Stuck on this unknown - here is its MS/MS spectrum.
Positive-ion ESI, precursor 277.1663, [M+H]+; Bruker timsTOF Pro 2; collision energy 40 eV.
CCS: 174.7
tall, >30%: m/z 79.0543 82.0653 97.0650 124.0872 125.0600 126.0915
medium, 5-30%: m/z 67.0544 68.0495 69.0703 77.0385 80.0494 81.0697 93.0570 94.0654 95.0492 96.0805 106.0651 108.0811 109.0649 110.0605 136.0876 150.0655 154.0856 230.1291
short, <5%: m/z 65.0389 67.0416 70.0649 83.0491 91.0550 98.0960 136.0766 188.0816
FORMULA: C14H20N4O2
SMILES: CCc1ncc(NC(=O)C23CNCC2CCOC3)cn1
